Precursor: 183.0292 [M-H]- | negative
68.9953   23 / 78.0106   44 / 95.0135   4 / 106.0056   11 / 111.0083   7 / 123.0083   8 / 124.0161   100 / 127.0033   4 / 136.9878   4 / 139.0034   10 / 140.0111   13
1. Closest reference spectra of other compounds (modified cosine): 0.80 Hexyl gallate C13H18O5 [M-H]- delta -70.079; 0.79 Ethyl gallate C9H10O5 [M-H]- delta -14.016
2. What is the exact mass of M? 184.0372
3. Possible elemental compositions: C6H10F2O2S (-2.6 ppm), C9H9FOS (+3.6 ppm), C8H8O5 (-3.8 ppm)
4. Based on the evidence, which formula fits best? C8H8O5
5. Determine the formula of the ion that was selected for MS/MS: C8H7O5-
6. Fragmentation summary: 140.0111 C6H4O4-, 139.0034 C6H3O4-, 124.0161 C6H4O3-, 106.0056 C6H2O2-, 78.0106 C5H2O-
7. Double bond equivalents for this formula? 5
8. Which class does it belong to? Benzene and substituted derivatives / Benzoic acids and derivatives
9. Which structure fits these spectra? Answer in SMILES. COC(=O)c1cc(O)c(O)c(O)c1
10. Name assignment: Methyl gallate
11. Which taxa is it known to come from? Haematoxylum campechianum, Paeonia emodi, Galphimia glauca, Combretum quadrangulare, among others
12. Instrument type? Orbitrap ID-X
13. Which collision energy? NCE 60%
